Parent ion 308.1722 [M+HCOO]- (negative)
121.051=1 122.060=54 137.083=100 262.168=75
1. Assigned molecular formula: C13H21N5O
2. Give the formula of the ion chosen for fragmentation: C14H22N5O3-
3. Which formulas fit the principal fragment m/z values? 262.168 C13H20N5O-; 137.083 C6H9N4-; 122.060 C7H8NO-
4. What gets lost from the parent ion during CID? CH2O2 (formic acid from the adduct) to 262.168
5. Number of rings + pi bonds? 6
6. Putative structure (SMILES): CC(NC(=O)Nc1cnc(N(C)C)nc1)C1CCC1
7. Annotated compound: 3-(1-cyclobutylethyl)-1-[2-(dimethylamino)pyrimidin-5-yl]urea
8. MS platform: Bruker timsTOF Pro 2
9. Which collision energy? stepped 20/40/60 eV
10. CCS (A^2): 179.6
